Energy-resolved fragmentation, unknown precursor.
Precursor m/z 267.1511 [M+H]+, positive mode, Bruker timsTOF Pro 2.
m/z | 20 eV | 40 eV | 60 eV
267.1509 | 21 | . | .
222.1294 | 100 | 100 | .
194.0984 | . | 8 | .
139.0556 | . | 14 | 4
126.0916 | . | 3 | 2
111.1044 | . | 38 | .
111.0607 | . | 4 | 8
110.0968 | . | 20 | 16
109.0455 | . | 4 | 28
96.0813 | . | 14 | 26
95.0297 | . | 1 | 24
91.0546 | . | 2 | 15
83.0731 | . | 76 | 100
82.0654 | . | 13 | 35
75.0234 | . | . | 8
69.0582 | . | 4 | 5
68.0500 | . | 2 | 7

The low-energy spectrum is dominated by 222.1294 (C13H17FNO+), the high-energy spectrum by 83.0731 (C5H9N+).
Q: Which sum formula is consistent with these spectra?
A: C14H19FN2O2
Q: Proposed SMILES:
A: NC(=O)C1CCCCN1CCOc1cccc(F)c1
